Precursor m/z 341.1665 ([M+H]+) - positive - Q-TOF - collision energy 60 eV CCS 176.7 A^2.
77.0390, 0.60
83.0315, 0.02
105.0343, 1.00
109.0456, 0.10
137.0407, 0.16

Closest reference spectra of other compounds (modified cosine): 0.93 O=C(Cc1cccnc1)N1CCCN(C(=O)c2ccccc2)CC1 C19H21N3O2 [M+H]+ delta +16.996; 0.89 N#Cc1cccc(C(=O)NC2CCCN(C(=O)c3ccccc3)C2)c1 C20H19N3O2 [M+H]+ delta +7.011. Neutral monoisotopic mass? 340.1587. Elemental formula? C20H21FN2O2. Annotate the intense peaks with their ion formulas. 109.0456 C7H6F+, 77.0390 C6H5+. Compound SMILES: O=C(NCCc1cccc(F)c1)C1CCCN1C(=O)c1ccccc1. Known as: 1-benzoyl-N-[2-(3-fluorophenyl)ethyl]pyrrolidine-2-carboxamide.
